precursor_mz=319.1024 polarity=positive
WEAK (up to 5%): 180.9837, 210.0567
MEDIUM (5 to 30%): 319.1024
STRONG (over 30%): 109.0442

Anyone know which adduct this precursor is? [M+H]+
Deduce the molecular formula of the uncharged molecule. C15H15FN4OS
Determine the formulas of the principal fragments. 109.0442 C7H6F+
Neutral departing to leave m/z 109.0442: C8H10N4OS
Any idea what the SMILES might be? CCCc1cc(=O)nc2[nH]nc(SCc3ccccc3F)n12
Which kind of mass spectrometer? Orbitrap ID-X
CE: NCE 30%
